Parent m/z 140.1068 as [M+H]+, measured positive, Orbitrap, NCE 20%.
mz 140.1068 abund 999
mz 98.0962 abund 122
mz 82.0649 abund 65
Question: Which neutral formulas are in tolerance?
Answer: C8H13NO (-1.4 ppm)
Question: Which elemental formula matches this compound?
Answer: C8H13NO
Question: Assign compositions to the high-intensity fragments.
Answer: 98.0962 C6H12N+, 82.0649 C5H8N+
Question: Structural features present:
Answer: ketone; tertiary amine; pyrrolidine
Question: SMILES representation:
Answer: C1(=O)CC2CCC(C1)N2C
Question: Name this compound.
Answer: (1R,5S)-8-methyl-8-azabicyclo[3.2.1]octan-3-one
Question: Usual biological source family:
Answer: Solanaceae
